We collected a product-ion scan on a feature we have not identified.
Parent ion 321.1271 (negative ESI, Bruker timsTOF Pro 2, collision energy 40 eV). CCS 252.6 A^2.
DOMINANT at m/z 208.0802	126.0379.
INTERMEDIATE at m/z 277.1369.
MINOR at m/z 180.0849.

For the [M-H]- case the neutral comes to 321.1271 + 1.0073 = 322.1344 Da.
Accurate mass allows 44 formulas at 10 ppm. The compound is C16H22N2O3S (-2.3 ppm, 7 rings plus double bonds).
My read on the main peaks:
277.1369 C15H21N2OS-, loss of carbon dioxide (CO2)
208.0802 C11H14NOS-, loss of C5H7NO2
126.0379 C6H8NS-, loss of C10H13NO3
Everything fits 1-(2-propyl-1,3-thiazole-5-carbonyl)-octahydro-1H-indole-2-carboxylic acid, C16H22N2O3S, SMILES CCCc1ncc(C(=O)N2C(C(=O)O)CC3CCCCC32)s1.
